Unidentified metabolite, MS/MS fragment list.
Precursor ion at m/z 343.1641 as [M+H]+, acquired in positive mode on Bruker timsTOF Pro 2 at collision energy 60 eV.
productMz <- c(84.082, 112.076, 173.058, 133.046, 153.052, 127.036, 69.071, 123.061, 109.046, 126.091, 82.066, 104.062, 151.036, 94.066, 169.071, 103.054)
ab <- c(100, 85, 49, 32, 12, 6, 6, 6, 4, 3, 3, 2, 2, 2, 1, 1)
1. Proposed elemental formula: C17H21F3N2O2
2. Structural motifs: amide, benzene ring, piperidine, trifluoromethyl
3. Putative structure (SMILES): CC(=O)N1CCCC(C(=O)NCc2ccc(C(F)(F)F)cc2C)C1
